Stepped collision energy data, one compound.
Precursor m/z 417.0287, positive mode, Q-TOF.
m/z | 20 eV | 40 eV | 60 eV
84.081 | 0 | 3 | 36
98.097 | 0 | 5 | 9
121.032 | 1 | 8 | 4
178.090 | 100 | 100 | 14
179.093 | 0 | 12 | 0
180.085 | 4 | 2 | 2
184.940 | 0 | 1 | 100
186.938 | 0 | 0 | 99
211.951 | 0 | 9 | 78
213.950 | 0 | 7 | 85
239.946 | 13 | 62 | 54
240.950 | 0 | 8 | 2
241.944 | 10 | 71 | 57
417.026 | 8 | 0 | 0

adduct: [M+H]+
formula: C16H18BrFN2O3S
smiles: CC(CS(C)(=O)=O)N(C(=O)c1cc2c(F)cc(Br)cc2[nH]1)C1CC1
